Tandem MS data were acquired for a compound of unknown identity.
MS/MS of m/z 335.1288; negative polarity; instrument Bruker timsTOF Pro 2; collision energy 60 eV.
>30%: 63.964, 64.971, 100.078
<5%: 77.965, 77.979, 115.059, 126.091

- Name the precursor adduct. [M-H]-
- What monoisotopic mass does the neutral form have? 336.1355
- Give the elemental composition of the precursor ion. C13H23N2O6S-
- MS2 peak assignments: 100.078 C5H10NO-; 64.971 HO2S-; 63.964 O2S-
- Which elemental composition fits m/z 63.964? O2S-
- Loss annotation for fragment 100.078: C8H13NO5S
- Neutral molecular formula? C13H24N2O6S
- Degree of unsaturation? 3
- Which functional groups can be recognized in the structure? carboxylic acid, methoxy, sulfonamide, pyrrolidine
- Resolved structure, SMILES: COCCN(C1CCOCC1)S(=O)(=O)N1CCCC1C(=O)O
